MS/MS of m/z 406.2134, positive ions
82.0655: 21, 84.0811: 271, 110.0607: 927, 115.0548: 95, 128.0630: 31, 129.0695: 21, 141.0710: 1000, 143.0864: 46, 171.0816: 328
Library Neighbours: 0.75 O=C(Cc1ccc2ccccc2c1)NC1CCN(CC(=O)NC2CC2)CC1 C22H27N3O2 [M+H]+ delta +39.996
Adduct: [M+H]+
Neutral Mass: 405.2052
Candidate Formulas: C24H27N3O3 (+2.2 ppm), C19H28ClN7O (+4.3 ppm), C17H24FN9O2 (+6.0 ppm), C17H32FN5OS2 (+7.1 ppm), C18H32ClN3O5 (+7.6 ppm); 82 CHNOPSFCl formulas within 10 ppm
Formula: C24H27N3O3
Diagnostic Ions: 84.0811 = tetrahydropyridinium (piperidine type)
Smiles: O=C(NCc1c(OC)ccc2ccccc12)N1CCC(Oc2ccncc2C)CC1
Instrument: Bruker timsTOF Pro 2
Collision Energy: 60 eV
Ccs: 189.3
